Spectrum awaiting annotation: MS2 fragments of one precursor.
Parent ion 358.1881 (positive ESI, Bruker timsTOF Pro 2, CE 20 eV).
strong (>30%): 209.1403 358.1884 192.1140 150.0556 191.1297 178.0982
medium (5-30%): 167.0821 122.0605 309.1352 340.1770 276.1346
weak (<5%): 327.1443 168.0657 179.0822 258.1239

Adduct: [M+H]+
Neutral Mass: 357.1801
Precursor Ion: C18H24N5O3+
Fragments: 309.1352 C17H17N4O2+; 209.1403 C10H17N4O+; 192.1140 C10H14N3O+; 191.1297 C10H15N4+; 178.0982 C9H12N3O+; 167.0821 C8H11N2O2+; 150.0556 C8H8NO2+; 122.0605 C7H8NO+
Formula: C18H23N5O3
Rdbe: 10
Groups: amide, lactam, methoxy, pyridine, pyrazole
Smiles: COc1cccc(CC(=O)NC2CCC(=O)N(C)C2c2ccnn2C)n1
